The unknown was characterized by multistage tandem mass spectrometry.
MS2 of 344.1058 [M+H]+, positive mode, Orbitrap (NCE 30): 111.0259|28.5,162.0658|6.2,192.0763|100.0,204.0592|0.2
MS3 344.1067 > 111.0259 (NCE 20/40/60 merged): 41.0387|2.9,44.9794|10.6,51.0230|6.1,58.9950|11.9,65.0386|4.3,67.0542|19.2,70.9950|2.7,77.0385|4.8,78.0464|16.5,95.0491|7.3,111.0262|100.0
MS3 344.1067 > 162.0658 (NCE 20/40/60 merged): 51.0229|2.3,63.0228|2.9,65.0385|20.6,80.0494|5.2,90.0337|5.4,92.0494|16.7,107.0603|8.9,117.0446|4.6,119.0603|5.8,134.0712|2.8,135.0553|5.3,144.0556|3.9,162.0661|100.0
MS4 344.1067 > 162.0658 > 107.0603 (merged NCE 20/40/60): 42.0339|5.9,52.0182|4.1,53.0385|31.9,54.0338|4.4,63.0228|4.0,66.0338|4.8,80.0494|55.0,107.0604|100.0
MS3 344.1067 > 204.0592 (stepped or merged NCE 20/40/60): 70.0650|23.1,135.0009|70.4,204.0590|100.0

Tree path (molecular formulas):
C17H18N3O3S+ -(C11H11N3O3)-> C6H7S+
C17H18N3O3S+ -(C9H10O2S)-> C8H8N3O+ -(C2HNO)-> C6H7N2+
Formula	C17H17N3O3S
Smiles	Cc1ccc(CCc2nc(-c3cc4c([nH]c3=O)CCOC4)no2)s1
